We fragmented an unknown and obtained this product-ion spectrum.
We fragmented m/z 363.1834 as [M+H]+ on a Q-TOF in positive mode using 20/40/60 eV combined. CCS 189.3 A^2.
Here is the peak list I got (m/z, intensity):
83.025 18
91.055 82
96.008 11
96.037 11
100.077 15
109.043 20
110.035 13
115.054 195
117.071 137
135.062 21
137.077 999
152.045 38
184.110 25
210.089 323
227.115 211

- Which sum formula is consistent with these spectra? C18H23FN4O3
- Putative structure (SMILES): n1c(C)noc1C1CN(C(=O)NC(C)c2ccc(F)c(C)c2)CC(C)O1
